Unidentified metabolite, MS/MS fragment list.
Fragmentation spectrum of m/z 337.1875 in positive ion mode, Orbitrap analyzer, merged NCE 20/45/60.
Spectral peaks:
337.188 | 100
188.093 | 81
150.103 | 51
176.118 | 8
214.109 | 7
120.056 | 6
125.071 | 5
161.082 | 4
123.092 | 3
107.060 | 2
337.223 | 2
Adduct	[M+H]+
Neutral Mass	336.1811
Precursor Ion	C17H21N8+
Formula	C17H20N8
Rdbe	12
Groups	aniline nitrogen; piperazine; pyrazole; pyrimidine
Smiles	Cc1cc(C)nc(N2CCN(c3ccc(-n4cccn4)nn3)CC2)n1
